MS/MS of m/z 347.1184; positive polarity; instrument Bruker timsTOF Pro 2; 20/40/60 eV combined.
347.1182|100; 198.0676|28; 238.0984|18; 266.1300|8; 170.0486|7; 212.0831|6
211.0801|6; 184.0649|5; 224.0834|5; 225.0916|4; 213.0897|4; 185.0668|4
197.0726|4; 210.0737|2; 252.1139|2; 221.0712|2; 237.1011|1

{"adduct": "[M+H]+", "formula": "C16H18N4O3S", "fragments": "266.1300 C16H16N3O+, 238.0984 C14H12N3O+, 212.0831 C12H10N3O+, 198.0676 C11H8N3O+, 170.0486 C10H6N2O+", "smiles": "NS(=O)(=O)CC1CCN(c2ncnc3c2oc2ccccc23)CC1"}
